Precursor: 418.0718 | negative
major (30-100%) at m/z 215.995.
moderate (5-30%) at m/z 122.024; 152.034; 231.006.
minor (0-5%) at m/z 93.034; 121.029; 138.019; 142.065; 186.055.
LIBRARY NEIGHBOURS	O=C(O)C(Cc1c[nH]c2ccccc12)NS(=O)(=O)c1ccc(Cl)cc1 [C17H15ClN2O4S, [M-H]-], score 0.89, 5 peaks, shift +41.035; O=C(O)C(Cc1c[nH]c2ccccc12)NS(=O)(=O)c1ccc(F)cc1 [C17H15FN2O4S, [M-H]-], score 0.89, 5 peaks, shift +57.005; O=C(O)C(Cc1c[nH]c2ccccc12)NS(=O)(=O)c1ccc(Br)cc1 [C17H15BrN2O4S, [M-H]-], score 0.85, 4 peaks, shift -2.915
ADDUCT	[M-H]-
FORMULA	C18H17N3O7S
RDBE	12
SMILES	c1(OC)ccc(S(=O)(=O)NC(Cc2c[nH]c3ccccc23)C(=O)O)cc1[N+](=O)[O-]
INSTRUMENT	Orbitrap ID-X
COLLISION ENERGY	30% (normalized)
